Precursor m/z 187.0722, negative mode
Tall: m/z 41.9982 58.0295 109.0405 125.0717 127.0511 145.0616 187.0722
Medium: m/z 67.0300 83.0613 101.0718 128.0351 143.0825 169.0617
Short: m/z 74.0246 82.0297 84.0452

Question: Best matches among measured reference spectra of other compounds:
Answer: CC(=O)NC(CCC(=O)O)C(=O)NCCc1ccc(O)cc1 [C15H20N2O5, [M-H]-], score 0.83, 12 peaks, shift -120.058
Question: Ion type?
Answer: [M-H]-
Question: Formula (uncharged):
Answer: C7H12N2O4
Question: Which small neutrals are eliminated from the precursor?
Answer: C2H2O (ketene) to 145.0616; C5H7NO3 (pyroglutamic acid) to 58.0295
Question: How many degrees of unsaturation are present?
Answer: 3
Question: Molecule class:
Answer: Carboxylic acids and derivatives / Amino acids, peptides, and analogues
Question: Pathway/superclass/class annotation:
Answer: Amino acids and Peptides / Small peptides / Dipeptides
Question: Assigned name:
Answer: N-Acetyl-L-glutamine
Question: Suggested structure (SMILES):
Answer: CC(=O)NC(CCC(N)=O)C(=O)O
Question: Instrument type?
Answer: Orbitrap ID-X, MSn scans merged into one pseudo-MS2
Question: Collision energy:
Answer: stepped or merged NCE 20/30/40/60
